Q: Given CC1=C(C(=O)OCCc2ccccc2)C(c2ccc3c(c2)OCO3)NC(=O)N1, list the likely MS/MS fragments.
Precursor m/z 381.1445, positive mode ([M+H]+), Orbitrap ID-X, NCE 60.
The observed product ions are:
[
mz 79.0538 abund 9
mz 103.0538 abund 7
mz 105.0695 abund 100
mz 150.0546 abund 4
mz 175.0389 abund 15
mz 176.0340 abund 5
mz 188.0703 abund 10
mz 199.0388 abund 12
]
